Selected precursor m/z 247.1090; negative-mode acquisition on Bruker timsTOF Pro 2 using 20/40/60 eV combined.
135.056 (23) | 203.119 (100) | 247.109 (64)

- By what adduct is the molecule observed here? [M-H]-
- Formulas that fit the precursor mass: C13H16N2O3 (+0.7 ppm), C7H17N6O2P (+4.9 ppm), C8H16F4N2O2 (+6.0 ppm); 10 CHNOPSFCl formulas within 10 ppm
- what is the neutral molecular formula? C13H16N2O3
- Can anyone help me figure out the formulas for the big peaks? 203.119 C12H15N2O-; 135.056 C7H7N2O-
- Neutral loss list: CO2 (carbon dioxide) to 203.119
- Unsaturation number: 7
- Suggested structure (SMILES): Cc1cccc(C(=O)N2CCC(C)(C(=O)O)C2)n1
